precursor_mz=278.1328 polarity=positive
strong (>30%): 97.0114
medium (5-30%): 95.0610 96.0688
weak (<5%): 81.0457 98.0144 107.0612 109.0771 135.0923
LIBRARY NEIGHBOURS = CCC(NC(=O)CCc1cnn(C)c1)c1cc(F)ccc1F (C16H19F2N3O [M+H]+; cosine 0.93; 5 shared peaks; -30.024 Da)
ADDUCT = [M+H]+
FORMULA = C14H19N3OS
FRAGMENTS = 107.0612 C6H7N2+; 97.0114 C5H5S+; 96.0688 C5H8N2+; 95.0610 C5H7N2+
SMILES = N(Cc1ccsc1)C1CCCOC1c1nccn1C
INSTRUMENT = Bruker timsTOF Pro 2
COLLISION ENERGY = 60 eV
CCS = 160.1
